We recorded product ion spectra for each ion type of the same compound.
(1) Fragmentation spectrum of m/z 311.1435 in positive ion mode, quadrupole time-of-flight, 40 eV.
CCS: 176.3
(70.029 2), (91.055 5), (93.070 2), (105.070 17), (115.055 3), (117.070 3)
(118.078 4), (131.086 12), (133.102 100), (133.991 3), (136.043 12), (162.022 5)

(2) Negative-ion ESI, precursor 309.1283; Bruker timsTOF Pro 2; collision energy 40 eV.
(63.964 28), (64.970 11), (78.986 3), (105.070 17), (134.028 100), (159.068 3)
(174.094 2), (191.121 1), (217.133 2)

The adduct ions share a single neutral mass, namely 310.1362 from 311.1435 as [M+H]+, 310.1356 from 309.1283 as [M-H]-.
{"formula": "C15H22N2O3S", "fragments": "from the [M+H]+ precursor, 136.043 C4H10NO2S+; 133.102 C10H13+; 131.086 C10H11+; 105.070 C8H9+; 91.055 C7H7+", "smiles": "Cc1ccc(C)c(C(C)NC(=O)N2CCS(=O)(=O)CC2)c1", "name": "N-[1-(2,5-dimethylphenyl)ethyl]-1,1-dioxo-1lambda6-thiomorpholine-4-carboxamide"}
